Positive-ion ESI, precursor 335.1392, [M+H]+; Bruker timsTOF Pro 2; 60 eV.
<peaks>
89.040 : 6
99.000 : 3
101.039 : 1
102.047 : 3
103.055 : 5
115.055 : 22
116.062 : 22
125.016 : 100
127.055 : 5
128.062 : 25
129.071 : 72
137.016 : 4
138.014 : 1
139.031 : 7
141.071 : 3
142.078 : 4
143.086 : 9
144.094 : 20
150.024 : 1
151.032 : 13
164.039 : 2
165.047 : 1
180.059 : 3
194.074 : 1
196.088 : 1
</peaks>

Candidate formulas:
C14H24Cl2N4O (-2.4 ppm), C15H19ClN6O (+3.1 ppm), C17H25ClF2S (-4.3 ppm), C19H23ClO3 (-4.9 ppm), C13H23N2O6P (+7.6 ppm); 66 CHNOPSFCl formulas within 10 ppm
Give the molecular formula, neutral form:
C15H19ClN6O
Assigned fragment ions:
129.071 C10H9+, 128.062 C10H8+, 125.016 C7H6Cl+
Annotated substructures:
urea, benzene ring, piperidine, aryl chloride
Resolved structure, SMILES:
Cn1nnc(CNC(=O)N2CCC(c3cccc(Cl)c3)CC2)n1
